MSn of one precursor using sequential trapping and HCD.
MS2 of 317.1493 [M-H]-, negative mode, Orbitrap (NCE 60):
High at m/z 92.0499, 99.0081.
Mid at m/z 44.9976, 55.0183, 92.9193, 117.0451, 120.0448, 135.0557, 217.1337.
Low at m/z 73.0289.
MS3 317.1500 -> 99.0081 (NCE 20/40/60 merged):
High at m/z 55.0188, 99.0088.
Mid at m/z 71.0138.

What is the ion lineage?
C17H21N2O4- -(C13H18N2O)-> C4H3O3-
formula	C17H22N2O4
smiles	C1CCCCCN1C(=O)c1ccccc1NC(=O)CCC(=O)O
